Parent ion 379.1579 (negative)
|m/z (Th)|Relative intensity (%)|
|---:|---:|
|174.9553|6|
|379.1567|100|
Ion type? [M-H]-. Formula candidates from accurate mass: C10H26F2N6O5S (-0.4 ppm), C20H28O5S (-1.5 ppm), C11H27F2N4O6P (+4.1 ppm), C16H21F5N4O (+4.3 ppm); 47 CHNOPSFCl formulas within 5 ppm. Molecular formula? C20H28O5S. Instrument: Orbitrap ID-X. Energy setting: NCE 20%.
